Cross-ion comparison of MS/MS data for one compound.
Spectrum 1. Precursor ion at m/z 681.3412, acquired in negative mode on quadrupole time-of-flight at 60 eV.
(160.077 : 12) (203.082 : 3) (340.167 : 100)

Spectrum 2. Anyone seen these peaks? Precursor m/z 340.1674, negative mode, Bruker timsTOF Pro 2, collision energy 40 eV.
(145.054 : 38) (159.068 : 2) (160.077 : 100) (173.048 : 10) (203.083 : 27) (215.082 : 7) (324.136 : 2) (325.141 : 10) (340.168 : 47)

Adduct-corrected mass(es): 341.1742 from 681.3412 as [2M-H]-; 341.1747 from 340.1674 as [M-H]-.
FORMULA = C19H23N3O3
FRAGMENTS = from the [2M-H]- precursor, 340.167 C19H22N3O3-, 160.077 C10H10NO-
SMILES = CC1(C)C(=O)Nc2cc(C(=O)NC3CCC(=O)NC3C3CC3)ccc21
NAME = N-[(2S,3R)-2-cyclopropyl-6-oxopiperidin-3-yl]-3,3-dimethyl-2-oxo-2,3-dihydro-1H-indole-6-carboxamide
